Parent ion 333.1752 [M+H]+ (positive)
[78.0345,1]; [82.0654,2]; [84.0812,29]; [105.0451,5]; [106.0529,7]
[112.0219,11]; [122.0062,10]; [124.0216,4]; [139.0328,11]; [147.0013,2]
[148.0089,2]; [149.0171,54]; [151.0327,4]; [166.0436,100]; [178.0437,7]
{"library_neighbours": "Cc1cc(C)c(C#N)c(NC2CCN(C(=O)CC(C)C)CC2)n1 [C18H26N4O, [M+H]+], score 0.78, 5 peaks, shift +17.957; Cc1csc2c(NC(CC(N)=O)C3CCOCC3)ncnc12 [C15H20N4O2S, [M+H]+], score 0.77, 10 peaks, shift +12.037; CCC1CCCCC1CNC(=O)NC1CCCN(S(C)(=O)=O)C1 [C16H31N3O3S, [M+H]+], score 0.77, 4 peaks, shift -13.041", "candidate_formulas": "C17H24N4OS (+2.5 ppm), C19H25ClN2O (+7.2 ppm), C9H23ClF2N8O (+8.4 ppm), C16H23F3N2O2 (-9.8 ppm); 36 CHNOPSFCl formulas within 10 ppm", "formula": "C17H24N4OS", "diagnostic_ions": "84.0812 = tetrahydropyridinium (piperidine type)", "groups": "amide; piperidine; thiophene; pyrimidine", "name": "3-methyl-1-[4-({5-methylthieno[2,3-d]pyrimidin-4-yl}amino)piperidin-1-yl]butan-1-one", "smiles": "Cc1csc2ncnc(NC3CCN(C(=O)CC(C)C)CC3)c12", "instrument": "Bruker timsTOF Pro 2", "collision_energy": "60 eV", "ccs": "181.8"}
